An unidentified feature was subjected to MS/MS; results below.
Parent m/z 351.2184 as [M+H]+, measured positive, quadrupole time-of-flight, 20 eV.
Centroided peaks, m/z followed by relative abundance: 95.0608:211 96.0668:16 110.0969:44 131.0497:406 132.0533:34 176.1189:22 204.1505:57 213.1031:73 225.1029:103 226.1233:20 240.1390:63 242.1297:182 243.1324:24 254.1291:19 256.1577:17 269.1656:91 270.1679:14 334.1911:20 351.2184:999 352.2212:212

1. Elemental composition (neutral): C21H26N4O
2. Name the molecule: N-[(1-benzofuran-2-yl)methyl]-N-[(1-methyl-1H-imidazol-2-yl)methyl]-6-azaspiro[2.5]octan-1-amine
3. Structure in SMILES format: Cn1ccnc1CN(Cc1cc2ccccc2o1)C1CC12CCNCC2
